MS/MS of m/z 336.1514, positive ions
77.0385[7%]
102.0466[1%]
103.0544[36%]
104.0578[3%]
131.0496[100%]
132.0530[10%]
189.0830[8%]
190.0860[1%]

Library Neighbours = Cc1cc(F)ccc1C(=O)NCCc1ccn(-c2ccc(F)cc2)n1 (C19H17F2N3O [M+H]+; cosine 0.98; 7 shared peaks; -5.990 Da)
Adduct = [M+H]+
Formula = C20H18FN3O
Fragments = 189.0830 C11H10FN2+; 131.0496 C9H7O+; 103.0544 C8H7+; 77.0385 C6H5+
Diagnostic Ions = 77.0385 = phenyl
Smiles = C=Cc1ccc(C(=O)NCCc2ccn(-c3ccc(F)cc3)n2)cc1
Name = 4-ethenyl-N-{2-[1-(4-fluorophenyl)-1H-pyrazol-3-yl]ethyl}benzamide
Instrument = Bruker timsTOF Pro 2
Collision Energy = 40 eV
Ccs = 181.1
